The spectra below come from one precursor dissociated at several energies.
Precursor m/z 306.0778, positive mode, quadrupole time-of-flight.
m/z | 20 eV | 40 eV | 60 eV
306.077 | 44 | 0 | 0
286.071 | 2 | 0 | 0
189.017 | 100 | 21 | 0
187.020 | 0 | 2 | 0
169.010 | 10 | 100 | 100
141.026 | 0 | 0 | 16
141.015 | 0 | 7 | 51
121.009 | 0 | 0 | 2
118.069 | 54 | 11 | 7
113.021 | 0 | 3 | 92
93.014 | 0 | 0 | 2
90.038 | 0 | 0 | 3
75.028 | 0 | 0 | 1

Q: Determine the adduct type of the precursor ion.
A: [M+H]+
Q: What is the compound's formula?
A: C13H14F3NO2S
Q: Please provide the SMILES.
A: O=C(c1cccc(C(F)(F)F)c1O)N1CCCSCC1
